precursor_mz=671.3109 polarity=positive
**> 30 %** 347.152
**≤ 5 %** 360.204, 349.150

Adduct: [2M+Na]+
Formula: C15H24N4O2S
Instrument: Bruker timsTOF Pro 2
Collision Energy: 20 eV
Ccs: 256.9
